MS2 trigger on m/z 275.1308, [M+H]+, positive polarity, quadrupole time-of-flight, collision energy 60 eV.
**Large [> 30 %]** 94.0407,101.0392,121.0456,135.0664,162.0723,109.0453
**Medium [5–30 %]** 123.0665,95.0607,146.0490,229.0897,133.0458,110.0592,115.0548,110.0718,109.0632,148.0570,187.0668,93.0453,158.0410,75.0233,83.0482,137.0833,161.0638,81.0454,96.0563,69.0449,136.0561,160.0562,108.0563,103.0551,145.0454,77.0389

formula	C14H15FN4O
groups	aniline nitrogen, benzene ring, morpholine, pyrimidine, aryl fluoride
smiles	Nc1nccc(N2CCOC(c3ccc(F)cc3)C2)n1
name	4-[2-(4-fluorophenyl)morpholin-4-yl]pyrimidin-2-amine
